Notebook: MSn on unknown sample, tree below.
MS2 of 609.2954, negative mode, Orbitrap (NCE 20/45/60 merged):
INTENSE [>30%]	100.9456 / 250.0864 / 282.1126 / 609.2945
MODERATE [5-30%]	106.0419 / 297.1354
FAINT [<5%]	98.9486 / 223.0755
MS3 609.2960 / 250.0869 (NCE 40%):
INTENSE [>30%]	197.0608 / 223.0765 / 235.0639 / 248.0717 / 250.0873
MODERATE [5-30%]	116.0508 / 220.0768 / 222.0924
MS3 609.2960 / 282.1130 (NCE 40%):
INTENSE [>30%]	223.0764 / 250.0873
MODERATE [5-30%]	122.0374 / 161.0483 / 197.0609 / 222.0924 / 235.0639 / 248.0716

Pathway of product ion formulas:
C37H41N2O6-, minus C21H29NO4 gives C16H12NO2-
C37H41N2O6-, minus C20H25NO3 gives C17H16NO3-
Adduct: [M-H]-
Formula: C37H42N2O6
Name: Liensinine
Smiles: COc1cc2c(cc1OC)C(Cc1ccc(O)c(Oc3cc4c(cc3OC)CCN(C)C4Cc3ccc(O)cc3)c1)N(C)CC2
